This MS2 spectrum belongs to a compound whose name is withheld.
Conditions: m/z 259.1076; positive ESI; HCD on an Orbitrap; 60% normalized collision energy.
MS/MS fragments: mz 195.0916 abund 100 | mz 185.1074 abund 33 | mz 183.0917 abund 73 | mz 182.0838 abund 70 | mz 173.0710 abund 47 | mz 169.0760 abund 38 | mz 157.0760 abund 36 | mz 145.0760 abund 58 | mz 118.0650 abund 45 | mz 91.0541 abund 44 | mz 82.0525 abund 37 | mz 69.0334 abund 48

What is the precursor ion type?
[M+H]+
Neutral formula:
C14H14N2O3
SMILES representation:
O=C(O)C1CCOC1c1nccn1-c1ccccc1
